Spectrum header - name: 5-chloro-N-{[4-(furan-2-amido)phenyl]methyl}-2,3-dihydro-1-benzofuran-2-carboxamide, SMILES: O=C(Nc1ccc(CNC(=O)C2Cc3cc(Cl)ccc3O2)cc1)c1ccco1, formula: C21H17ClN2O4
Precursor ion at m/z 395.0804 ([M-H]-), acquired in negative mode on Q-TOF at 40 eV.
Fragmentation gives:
# M/Z	Abundance	Ion
153.012	0.99	C8H6ClO-
178.006	0.39	C9H5ClNO-
196.017	1.00	C9H7ClNO2-
